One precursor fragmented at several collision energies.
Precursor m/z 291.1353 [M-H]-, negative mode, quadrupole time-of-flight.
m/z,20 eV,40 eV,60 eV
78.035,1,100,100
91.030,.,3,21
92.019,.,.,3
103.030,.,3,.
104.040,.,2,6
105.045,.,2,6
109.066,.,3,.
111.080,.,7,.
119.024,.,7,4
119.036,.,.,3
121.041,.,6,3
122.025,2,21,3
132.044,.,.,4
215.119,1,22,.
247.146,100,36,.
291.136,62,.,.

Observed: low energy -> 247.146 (C14H19N2O2-) base peak; high energy -> 78.035 (C5H4N-) base peak.
fragments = 247.146 C14H19N2O2-, 215.119 C13H15N2O-, 122.025 C6H4NO2-, 91.030 C5H3N2-, 78.035 C5H4N-
formula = C15H20N2O4
name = 4-{[1-(methoxymethyl)cyclohexyl]carbamoyl}pyridine-2-carboxylic acid
smiles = COCC1(NC(=O)c2ccnc(C(=O)O)c2)CCCCC1
